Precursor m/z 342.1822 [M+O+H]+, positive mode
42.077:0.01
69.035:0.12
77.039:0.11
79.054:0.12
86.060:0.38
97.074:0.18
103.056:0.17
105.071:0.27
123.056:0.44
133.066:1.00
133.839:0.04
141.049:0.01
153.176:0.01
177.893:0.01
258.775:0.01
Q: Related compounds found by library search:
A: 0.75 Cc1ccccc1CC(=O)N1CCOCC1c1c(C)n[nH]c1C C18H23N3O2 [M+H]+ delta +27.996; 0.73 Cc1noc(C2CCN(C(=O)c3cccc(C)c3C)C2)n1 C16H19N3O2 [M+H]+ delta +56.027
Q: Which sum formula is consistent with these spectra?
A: C19H23N3O2
Q: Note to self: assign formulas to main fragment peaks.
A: 133.066 C9H9O+, 105.071 C8H9+, 103.056 C8H7+, 86.060 C4H8NO+, 79.054 C6H7+
Q: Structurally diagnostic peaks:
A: 77.039 = phenyl
Q: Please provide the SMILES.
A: Cc1n[nH]c(C)c1C1CCCN1C(=O)Cc1ccc2c(c1)CCO2
Q: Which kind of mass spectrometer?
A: Bruker timsTOF Pro 2
Q: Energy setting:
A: 60 eV
Q: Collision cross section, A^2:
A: 189.4
